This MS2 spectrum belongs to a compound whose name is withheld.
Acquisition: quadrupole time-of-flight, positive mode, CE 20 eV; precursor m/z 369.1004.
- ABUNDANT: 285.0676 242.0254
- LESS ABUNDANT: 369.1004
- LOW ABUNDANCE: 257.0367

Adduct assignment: [M+H]+. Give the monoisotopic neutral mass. 368.0919. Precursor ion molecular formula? C16H16F3N4OS+. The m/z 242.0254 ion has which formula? C11H7F3NS+. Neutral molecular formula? C16H15F3N4OS. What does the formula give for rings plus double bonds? 10. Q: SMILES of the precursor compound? CN(Cc1csc(-c2ccc(C(F)(F)F)cc2)n1)Cc1noc(C)n1.
